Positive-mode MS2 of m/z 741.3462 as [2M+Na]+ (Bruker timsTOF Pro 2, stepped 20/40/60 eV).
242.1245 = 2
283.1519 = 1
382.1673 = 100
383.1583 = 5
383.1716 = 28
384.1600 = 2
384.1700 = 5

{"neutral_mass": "359.1780", "formula": "C18H25N5OS", "fragments": "382.1673 C18H25N5NaOS+"}
